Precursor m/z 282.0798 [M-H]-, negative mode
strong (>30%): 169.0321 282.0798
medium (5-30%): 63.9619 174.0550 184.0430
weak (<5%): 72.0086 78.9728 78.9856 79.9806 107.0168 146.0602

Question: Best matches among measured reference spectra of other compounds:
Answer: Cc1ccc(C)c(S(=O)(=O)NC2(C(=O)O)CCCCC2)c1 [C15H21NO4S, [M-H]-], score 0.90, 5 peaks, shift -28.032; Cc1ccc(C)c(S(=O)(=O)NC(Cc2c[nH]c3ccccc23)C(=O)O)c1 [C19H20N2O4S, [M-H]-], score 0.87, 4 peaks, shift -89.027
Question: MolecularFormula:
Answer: C13H17NO4S
Question: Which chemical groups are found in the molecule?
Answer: carboxylic acid; sulfonamide; benzene ring
Question: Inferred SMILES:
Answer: C=CCC(NS(=O)(=O)c1ccccc1CC)C(=O)O
Question: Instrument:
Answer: Orbitrap ID-X
Question: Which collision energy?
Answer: merged NCE 20/30/60
